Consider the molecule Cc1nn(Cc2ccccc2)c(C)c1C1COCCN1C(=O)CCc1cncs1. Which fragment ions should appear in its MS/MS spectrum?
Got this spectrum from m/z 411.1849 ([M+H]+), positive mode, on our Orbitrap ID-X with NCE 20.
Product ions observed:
Big peaks, >30% at m/z 411.185 [C22H27N4O2S+].
Mid-size peaks, 5-30% at m/z 86.060 [C4H8NO+],91.054 [C7H7+],187.123 [C12H15N2+],225.070.
Small peaks, <5% at m/z 140.016 [C6H6NOS+].
